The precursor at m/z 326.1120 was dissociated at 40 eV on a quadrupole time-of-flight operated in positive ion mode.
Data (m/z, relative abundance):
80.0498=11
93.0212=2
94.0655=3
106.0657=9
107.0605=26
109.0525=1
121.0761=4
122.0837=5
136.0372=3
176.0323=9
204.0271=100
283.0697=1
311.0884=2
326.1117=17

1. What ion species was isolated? [M+H]+
2. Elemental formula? C15H14F3N3O2
3. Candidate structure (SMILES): CC(NC(=O)c1ccc(OCC(F)(F)F)nc1)c1ccncc1
